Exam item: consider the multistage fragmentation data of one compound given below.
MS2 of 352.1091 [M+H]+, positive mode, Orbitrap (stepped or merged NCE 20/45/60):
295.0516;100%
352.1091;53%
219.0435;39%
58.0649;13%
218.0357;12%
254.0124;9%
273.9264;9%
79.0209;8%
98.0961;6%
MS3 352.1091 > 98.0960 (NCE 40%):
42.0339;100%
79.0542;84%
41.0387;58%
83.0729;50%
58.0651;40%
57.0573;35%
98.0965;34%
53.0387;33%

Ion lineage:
C16H20Cl2N5+ -(C10H8Cl2N4)-> C6H12N+
Anyone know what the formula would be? C16H19Cl2N5. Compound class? Diazines / Pyrimidines and pyrimidine derivatives. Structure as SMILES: CC1CN(c2ncc(-c3cccc(Cl)c3Cl)c(N)n2)CC(C)N1.
